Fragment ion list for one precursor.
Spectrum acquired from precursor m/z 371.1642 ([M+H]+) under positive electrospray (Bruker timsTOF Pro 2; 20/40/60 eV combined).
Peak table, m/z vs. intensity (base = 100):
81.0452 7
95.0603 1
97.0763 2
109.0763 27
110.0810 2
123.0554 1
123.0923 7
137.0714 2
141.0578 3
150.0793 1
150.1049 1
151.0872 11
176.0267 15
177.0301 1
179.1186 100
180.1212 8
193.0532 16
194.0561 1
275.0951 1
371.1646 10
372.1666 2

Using [M+H]+, the arithmetic 371.1642 - 1.0073 gives 370.1569 Da for M.
Formula: C20H23ClN4O, +2.4 ppm, RDBE 11 (one of 84 candidates at 10 ppm).
Product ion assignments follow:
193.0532 C10H10ClN2+, loss of C10H14N2O
179.1186 C10H15N2O+, loss of C10H9ClN2
176.0267 C10H7ClN+, loss of C10H17N3O
151.0872 C8H11N2O+, loss of C12H13ClN2
141.0578 C10H7N+, loss of C10H17ClN3O
123.0923 C7H11N2+, loss of C13H13ClN2O
109.0763 C6H9N2+, loss of C14H15ClN2O
81.0452 C4H5N2+, loss of C16H19ClN2O
The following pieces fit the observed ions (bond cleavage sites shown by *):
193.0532 *NCc1cc(Cl)cc2cccnc12
179.1186 *C1CCCOC1c1cnn(CC)c1
176.0267 *Cc1cc(Cl)cc2cccnc12
141.0578 *Cc1cc(*)cc2cccnc12
Identified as (2R,3S)-N-[(6-chloroquinolin-8-yl)methyl]-2-(1-ethyl-1H-pyrazol-4-yl)oxan-3-amine (C20H23ClN4O); SMILES: CCn1cc(C2OCCCC2NCc2cc(Cl)cc3cccnc23)cn1
